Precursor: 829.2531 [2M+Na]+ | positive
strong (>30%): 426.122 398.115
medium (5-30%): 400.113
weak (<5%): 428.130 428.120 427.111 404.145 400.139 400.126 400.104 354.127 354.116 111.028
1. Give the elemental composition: C18H21N5O4S
2. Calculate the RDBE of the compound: 11
3. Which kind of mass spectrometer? Bruker timsTOF Pro 2
4. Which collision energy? 40 eV
5. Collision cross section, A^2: 275.3
